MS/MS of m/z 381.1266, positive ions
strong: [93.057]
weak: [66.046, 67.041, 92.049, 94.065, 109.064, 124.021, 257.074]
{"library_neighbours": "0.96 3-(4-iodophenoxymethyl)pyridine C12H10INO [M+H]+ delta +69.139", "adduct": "[M+H]+", "formula": "C21H20N2O3S", "precursor_ion": "C21H21N2O3S+", "fragments": "93.057 C6H7N+, 92.049 C6H6N+", "smiles": "COc1ccc(OCC(=O)Nc2ccc(SCc3cccnc3)cc2)cc1", "instrument": "Orbitrap ID-X", "collision_energy": "NCE 60%"}
